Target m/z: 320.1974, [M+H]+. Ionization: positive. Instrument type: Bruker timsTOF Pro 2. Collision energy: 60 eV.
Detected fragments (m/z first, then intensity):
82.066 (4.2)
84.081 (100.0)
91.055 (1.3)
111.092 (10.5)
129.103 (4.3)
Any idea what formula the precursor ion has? C17H26N3O3+
Q: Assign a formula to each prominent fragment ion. 129.103 C6H13N2O+; 111.092 C6H11N2+; 84.081 C5H10N+; 82.066 C5H8N+
Any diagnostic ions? 84.081 = tetrahydropyridinium (piperidine type)
What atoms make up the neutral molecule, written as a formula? C17H25N3O3
Please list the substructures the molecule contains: lactam, urea, benzene ring
In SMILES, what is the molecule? Cc1cccc(OCC(C)NC(=O)NC2C(=O)NCCC2C)c1
